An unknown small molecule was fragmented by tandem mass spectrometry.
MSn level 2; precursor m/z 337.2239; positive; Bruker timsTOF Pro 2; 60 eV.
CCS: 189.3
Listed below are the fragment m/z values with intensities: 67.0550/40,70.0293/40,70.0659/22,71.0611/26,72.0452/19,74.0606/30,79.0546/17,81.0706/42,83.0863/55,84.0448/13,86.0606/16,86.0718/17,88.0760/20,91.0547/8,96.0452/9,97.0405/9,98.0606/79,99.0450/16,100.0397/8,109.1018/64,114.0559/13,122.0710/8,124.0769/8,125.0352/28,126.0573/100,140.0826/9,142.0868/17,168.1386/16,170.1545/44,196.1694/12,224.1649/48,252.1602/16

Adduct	[M+H]+
Fragments	224.1649 C13H22NO2+; 170.1545 C10H20NO+; 126.0573 C6H8NO2+; 109.1018 C8H13+; 98.0606 C5H8NO+; 83.0863 C6H11+; 81.0706 C6H9+; 70.0293 C3H4NO+
Formula	C17H28N4O3
Groups	amide; aniline nitrogen; morpholine
Smiles	CN(C)c1noc(CCC(=O)N2CCOC(C3CCCCC3)C2)n1
